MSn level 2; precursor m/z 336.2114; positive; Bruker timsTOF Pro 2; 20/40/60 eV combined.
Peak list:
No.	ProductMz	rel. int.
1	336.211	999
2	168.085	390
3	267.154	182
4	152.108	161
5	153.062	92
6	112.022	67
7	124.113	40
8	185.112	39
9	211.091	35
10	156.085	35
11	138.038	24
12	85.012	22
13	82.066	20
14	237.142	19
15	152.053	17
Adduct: [M+H]+
Formula: C18H29N3OS
Smiles: C1CCC(C(=O)NCCc2csc(C(C)(C)C)n2)C(C2CC2)N1
